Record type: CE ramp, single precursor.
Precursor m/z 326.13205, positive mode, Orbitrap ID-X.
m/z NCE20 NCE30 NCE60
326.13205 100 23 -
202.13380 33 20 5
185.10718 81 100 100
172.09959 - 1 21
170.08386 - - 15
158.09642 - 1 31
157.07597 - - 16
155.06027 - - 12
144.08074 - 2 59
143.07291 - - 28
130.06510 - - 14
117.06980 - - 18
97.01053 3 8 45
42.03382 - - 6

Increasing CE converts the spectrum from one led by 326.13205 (C18H20N3OS+) to one led by 185.10718 (C12H13N2+).
Adduct	[M+H]+
Formula	C18H19N3OS
Smiles	C(Cc1ccc(-c2cnn(C)c2)cc1)NC(=O)Cc1ccsc1
Name	N-{2-[4-(1-methyl-1H-pyrazol-4-yl)phenyl]ethyl}-2-(thiophen-3-yl)acetamide
